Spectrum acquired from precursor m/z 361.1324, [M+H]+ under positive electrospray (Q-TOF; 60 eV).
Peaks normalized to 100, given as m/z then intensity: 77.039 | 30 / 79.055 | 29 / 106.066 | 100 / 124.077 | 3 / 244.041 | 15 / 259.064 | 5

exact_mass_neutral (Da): 360.1241
Seeing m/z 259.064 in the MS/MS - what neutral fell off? C5H10O2
Predicted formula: C19H21ClN2O3
RDBE: 10
Groups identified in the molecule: amide, benzene ring, pyridine, aryl chloride
Structure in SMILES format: CCc1ccnc(C(=O)Nc2cc(Cl)ccc2OCC2CCCO2)c1
